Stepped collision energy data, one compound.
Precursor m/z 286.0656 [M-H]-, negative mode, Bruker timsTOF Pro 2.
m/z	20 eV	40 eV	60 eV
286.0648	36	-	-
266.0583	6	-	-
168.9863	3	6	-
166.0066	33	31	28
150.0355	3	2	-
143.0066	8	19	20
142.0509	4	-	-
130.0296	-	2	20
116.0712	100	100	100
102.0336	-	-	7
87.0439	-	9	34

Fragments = 166.0066 C8H5ClNO-, 143.0066 C7H5ClF-, 130.0296 C8H4NO-, 116.0712 C5H10NO2-, 87.0439 C4H7O2-
Formula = C13H15ClFNO3
Smiles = CC(C)(CNC(=O)Cc1c(F)cccc1Cl)C(=O)O
